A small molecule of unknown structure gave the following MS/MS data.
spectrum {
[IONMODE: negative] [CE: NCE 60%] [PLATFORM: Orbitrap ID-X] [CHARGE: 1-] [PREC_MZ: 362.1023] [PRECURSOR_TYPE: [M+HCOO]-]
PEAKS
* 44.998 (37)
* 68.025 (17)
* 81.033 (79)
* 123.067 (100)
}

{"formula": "C15H16ClN5O", "groups": "urea; benzene ring; aryl chloride", "smiles": "C1CN(C(=O)NC2CCc3c(Cl)cccc32)Cc2nncn21"}
